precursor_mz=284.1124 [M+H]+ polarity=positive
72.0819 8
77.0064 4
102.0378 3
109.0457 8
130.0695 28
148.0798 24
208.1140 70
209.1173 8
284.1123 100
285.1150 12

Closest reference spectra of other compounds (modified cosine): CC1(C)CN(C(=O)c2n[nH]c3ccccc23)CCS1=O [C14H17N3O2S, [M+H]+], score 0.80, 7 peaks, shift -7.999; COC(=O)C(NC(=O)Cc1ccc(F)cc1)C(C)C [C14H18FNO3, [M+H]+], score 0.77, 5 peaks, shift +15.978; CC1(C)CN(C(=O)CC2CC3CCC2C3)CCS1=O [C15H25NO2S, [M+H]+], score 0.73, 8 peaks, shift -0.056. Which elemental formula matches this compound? C14H18FNO2S. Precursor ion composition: C14H19FNO2S+. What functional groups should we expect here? amide; benzene ring; aryl fluoride. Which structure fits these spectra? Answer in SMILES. CC1(C)CN(C(=O)Cc2cccc(F)c2)CCS1=O. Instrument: Bruker timsTOF Pro 2. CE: 20 eV.
